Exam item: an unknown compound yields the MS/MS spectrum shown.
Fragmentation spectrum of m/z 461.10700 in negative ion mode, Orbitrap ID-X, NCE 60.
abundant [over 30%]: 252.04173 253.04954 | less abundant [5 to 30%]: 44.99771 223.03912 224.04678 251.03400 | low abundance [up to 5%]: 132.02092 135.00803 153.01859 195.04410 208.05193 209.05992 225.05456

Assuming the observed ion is [M+HCOO]-, M is 461.10700 - 44.9982 = 416.1088 Da.
Tolerance 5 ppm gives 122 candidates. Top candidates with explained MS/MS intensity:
C25H20O4S +1.4 ppm, 100%
C18H12N10O3 -1.4 ppm, 100%
C21H20O9 -4.7 ppm, 100%
Candidate C21H20O9 preferred (-4.7 ppm, RDBE 12); candidates such as C25H20O4S achieve the same coverage only with more heteroatom kinds.
Candidate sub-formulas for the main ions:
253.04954 C15H9O4-, loss of C7H12O7
252.04173 C15H8O4-, loss of C7H13O7
251.03400 C15H7O4-, loss of C7H14O7
223.03912 C14H7O3-, loss of C8H14O8
44.99771 CHO2-, loss of C21H20O9
Proposed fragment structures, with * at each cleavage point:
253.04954 *Oc1ccc2c(=O)c(-c3ccc(O)cc3)coc2c1
252.04173 *Oc1ccc2c(=O)c(-c3ccc(O)cc3)coc2c1
251.03400 *Oc1ccc2c(=O)c(-c3ccc(O)cc3)coc2c1
Classify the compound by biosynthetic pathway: Shikimates and Phenylpropanoids / Isoflavonoids / Isoflavones
The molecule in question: Daidzin (C21H20O9), SMILES O=c1c(-c2ccc(O)cc2)coc2cc(OC3OC(CO)C(O)C(O)C3O)ccc12.
